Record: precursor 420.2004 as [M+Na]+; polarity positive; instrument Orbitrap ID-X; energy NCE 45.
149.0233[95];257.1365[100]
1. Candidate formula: C21H27N5O3
2. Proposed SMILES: C1CN(C(=O)NCc2ccc(OC)cc2)CCN1C(=O)c1cc2n(n1)CCCC2
